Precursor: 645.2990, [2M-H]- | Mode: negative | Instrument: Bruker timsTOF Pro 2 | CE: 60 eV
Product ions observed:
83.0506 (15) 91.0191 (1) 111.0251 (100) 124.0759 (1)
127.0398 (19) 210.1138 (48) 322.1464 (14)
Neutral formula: C17H22FNO4
Functional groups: carboxylic acid, amide, benzene ring, piperidine, aryl fluoride
Identify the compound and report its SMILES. CC(CC(=O)O)CC(=O)N1CCC(Oc2ccc(F)cc2)CC1
Proposed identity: 5-[4-(4-fluorophenoxy)piperidin-1-yl]-3-methyl-5-oxopentanoic acid
